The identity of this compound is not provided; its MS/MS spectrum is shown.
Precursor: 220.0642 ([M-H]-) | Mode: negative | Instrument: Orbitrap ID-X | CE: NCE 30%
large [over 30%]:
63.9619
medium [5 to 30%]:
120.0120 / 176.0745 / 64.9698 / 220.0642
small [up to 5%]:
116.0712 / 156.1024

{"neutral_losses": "CO2 (carbon dioxide) to 176.0745", "formula": "C8H15NO4S", "smiles": "CC(C)C(C(=O)O)N1CCCS1(=O)=O"}
